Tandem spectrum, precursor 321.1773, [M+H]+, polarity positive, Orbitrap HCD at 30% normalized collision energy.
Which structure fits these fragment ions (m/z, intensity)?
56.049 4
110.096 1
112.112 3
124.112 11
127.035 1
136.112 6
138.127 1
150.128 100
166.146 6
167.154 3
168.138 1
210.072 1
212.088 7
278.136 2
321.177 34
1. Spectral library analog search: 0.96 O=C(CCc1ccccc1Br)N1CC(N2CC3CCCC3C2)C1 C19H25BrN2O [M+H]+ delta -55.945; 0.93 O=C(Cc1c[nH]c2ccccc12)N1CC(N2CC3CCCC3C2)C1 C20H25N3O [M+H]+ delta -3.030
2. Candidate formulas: C18H22F2N2O (0.0 ppm), C20H26ClF (-2.1 ppm), C15H29ClN2OS (+3.5 ppm); 13 CHNOPSFCl formulas within 5 ppm
3. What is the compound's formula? C18H22F2N2O
4. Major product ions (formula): 212.088 C11H12F2NO+, 167.154 C10H19N2+, 166.146 C10H18N2+, 150.128 C10H16N+, 136.112 C9H14N+, 124.112 C8H14N+, 56.049 C3H6N+
5. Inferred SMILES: O=C(Cc1ccc(F)cc1F)N1CC(N2CC3CCCC3C2)C1
